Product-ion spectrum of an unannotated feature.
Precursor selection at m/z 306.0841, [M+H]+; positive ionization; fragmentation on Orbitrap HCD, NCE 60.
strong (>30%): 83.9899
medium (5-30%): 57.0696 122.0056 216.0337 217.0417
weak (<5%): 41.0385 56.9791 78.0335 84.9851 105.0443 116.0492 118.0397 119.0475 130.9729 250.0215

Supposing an [M+H]+ ion, M works out to 306.0841 - 1.0073 = 305.0768 Da.
Candidate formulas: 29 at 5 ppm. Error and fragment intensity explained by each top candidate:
C13H15N5S2 -0.2 ppm, 100%
C12H17ClFN3OS +1.1 ppm, 100%
C14H21Cl2NS -1.2 ppm, 94%
C15H16ClN3S +4.8 ppm, 85%
Tied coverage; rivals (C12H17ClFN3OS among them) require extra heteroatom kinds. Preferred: C13H15N5S2, -0.2 ppm, RDBE 9.
Main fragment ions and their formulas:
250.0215 C9H8N5S2+, loss of butene (C4H8)
217.0417 C9H7N5S+, loss of C4H9S
216.0337 C9H6N5S+, loss of C4H10S
57.0696 C4H9+, loss of C9H7N5S2; butyl cation
The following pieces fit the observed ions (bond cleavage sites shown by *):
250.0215 *SCc1nnc2sc(-c3cccnc3)nn12
217.0417 *Cc1nnc2sc(-c3cccnc3)nn12
216.0337 *Cc1nnc2sc(-c3cccnc3)nn12
57.0696 *C(C)(C)C
Taken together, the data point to CC(C)(C)SCc1nnc2sc(-c3cccnc3)nn12 (C13H15N5S2).
